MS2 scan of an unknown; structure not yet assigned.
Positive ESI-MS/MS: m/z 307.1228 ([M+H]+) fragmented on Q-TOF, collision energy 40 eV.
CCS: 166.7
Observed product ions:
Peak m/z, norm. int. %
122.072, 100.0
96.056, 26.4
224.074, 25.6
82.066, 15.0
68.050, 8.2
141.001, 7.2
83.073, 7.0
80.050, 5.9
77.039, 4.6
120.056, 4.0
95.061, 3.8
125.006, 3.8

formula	C14H18N4O2S
smiles	n12ncnc1CCC(NCCS(=O)(=O)c1ccccc1)C2
name	N-[2-(benzenesulfonyl)ethyl]-5H,6H,7H,8H-[1,2,4]triazolo[1,5-a]pyridin-6-amine
